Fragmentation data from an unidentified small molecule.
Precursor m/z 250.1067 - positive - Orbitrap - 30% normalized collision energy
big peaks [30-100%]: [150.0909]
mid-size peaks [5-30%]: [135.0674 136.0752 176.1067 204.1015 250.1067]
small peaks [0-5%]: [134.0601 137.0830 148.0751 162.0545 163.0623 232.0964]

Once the [M+H]+ adduct is accounted for, M = 250.1067 - 1.0073 = 249.0994 Da.
Considering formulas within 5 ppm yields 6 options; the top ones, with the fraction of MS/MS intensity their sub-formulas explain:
C7H16N5O3P +1.4 ppm, 83%
C11H17F2NOS -1.9 ppm, 73%
C13H15NO4 -2.7 ppm, 99%
Given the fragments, C13H15NO4 is the most plausible formula (-2.7 ppm; RDBE 7).
Interpreting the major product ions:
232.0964 C13H14NO3+, loss of water (H2O)
204.1015 C12H14NO2+, loss of formic acid (or H2O + CO) (CH2O2)
176.1067 C11H14NO+, loss of C2H2O3
150.0909 C9H12NO+, loss of C4H4O3
136.0752 C8H10NO+, loss of C5H6O3
135.0674 C8H9NO+, loss of C5H7O3
Everything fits 1-(2-methoxy-5-methylphenyl)-5-oxopyrrolidine-3-carboxylic acid, C13H15NO4, SMILES OC(=O)C1CC(=O)N(c2cc(C)ccc2OC)C1.
Stereochemistry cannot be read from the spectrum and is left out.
